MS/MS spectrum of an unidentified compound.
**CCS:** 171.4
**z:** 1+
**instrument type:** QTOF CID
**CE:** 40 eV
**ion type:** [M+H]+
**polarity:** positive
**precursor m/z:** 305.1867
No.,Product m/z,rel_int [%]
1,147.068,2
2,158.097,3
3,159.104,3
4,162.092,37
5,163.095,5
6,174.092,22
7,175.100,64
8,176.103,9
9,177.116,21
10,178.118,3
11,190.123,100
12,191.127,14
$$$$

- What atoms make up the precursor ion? C17H25N2O3+
- Propose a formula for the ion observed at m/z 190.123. C12H16NO+
- What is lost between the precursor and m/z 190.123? C5H9NO2
- Assigned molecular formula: C17H24N2O3
- Sum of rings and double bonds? 7
- In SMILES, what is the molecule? COc1ccc(C)c2c1N(CC(=O)N1CCOCC1)CCC2
